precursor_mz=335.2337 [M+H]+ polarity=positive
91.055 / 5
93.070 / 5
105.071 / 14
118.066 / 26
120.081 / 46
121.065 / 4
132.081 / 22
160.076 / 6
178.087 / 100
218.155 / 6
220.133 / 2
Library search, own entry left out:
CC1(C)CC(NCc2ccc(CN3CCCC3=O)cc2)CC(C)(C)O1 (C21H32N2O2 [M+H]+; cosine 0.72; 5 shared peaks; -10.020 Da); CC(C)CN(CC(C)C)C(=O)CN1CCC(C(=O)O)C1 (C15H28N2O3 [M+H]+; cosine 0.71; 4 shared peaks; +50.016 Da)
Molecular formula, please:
C19H30N2O3
What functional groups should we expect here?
amide; tertiary amine; benzene ring; morpholine
Chemical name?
N-({2-[(2,6-dimethylmorpholin-4-yl)methyl]phenyl}methyl)-2-(propan-2-yloxy)acetamide
Structure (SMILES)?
CC(C)OCC(=O)NCc1ccccc1CN1CC(C)OC(C)C1
MS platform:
Bruker timsTOF Pro 2
Collision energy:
40 eV
Collision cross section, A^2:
184.6
